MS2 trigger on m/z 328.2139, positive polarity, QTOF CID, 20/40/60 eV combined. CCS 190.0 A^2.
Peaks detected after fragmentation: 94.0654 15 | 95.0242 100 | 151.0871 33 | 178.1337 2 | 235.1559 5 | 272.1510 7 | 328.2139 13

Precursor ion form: [M+H]+. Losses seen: C4H8 (butene) to 272.1510. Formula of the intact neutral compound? C18H25N5O. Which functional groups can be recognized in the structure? amide, tertiary amine, pyridine, piperazine, pyrazole. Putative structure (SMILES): c1ccc(CN2CCN(C(=O)c3cnn(C(C)(C)C)c3)CC2)cn1.
